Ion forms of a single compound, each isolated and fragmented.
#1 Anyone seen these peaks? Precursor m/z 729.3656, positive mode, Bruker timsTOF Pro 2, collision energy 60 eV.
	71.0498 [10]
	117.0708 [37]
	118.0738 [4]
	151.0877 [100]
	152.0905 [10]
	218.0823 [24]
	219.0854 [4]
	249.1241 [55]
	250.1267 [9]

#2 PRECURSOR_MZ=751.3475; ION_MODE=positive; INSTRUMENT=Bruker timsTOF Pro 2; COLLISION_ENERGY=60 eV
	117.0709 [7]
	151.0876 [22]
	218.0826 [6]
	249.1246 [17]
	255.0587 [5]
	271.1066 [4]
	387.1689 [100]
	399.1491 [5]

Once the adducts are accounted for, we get 364.1792 from 729.3656 as [2M+H]+, 364.1791 from 751.3475 as [2M+Na]+.
{"formula": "C22H24N2O3", "fragments": "from the [2M+H]+ precursor, 249.1241 C13H17N2O3+, 218.0823 C12H12NO3+, 151.0877 C8H11N2O+, 117.0708 C9H9+, 71.0498 C4H7O+", "smiles": "CN(C(=O)c1cccc(NC(=O)C2CCCO2)c1)C1CCc2ccccc21"}
